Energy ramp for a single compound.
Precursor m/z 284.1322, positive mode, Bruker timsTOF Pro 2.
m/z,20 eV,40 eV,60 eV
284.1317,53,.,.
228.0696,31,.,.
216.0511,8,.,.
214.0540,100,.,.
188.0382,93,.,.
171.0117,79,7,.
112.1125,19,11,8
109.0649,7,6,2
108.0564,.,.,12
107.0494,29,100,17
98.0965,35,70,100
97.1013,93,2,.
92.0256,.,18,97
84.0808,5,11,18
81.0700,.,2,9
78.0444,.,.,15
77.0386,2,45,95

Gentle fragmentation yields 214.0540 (C9H12NO3S+) as the main ion, while stronger fragmentation makes 98.0965 (C6H12N+) the main ion.
adduct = [M+H]+
fragments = 228.0696 C10H14NO3S+; 214.0540 C9H12NO3S+; 188.0382 C7H10NO3S+; 171.0117 C7H7O3S+; 112.1125 C7H14N+; 108.0564 C7H8O+; 107.0494 C7H7O+; 98.0965 C6H12N+
formula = C14H21NO3S
smiles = CC1CCCC(C)N1S(=O)(=O)c1cccc(OC)c1
